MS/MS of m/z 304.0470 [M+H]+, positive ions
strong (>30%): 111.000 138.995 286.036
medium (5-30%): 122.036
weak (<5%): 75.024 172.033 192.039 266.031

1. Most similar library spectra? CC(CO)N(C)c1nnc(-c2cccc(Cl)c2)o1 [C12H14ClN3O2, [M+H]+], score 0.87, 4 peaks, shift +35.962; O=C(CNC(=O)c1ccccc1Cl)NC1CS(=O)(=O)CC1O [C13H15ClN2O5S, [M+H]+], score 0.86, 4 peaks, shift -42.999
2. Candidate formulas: C15H13NO2S2 (+3.1 ppm), C12H9ClF3N3O (+3.6 ppm), C10H6ClN9O (+4.4 ppm), C14H10ClN3O3 (-4.4 ppm), C15H8ClF2N3 (+7.4 ppm); 56 CHNOPSFCl formulas within 10 ppm
3. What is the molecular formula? C12H9ClF3N3O
4. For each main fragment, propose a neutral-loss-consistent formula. 286.036 C12H8ClF3N3+, 138.995 C7H4ClO+, 122.036 C5H4N3O+, 111.000 C6H4Cl+
5. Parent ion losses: H2O (water) to 286.036
6. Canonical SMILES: O=C(Nc1ccn(CC(F)(F)F)n1)c1ccc(Cl)cc1
7. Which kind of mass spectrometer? Bruker timsTOF Pro 2
8. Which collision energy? 40 eV
